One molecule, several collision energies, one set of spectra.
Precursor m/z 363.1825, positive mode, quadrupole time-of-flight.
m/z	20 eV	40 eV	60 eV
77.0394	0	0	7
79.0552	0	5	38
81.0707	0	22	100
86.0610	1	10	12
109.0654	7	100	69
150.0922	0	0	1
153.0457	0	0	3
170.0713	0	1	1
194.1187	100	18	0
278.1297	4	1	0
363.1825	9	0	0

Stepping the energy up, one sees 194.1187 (C11H16NO2+) lose its lead to 81.0707 (C6H9+).
How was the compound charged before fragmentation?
[M+H]+
What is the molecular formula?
C21H22N4O2
Candidate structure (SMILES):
N#Cc1cc(NC(=O)C2CCCCC2N2CCCC2=O)nc2ccccc12
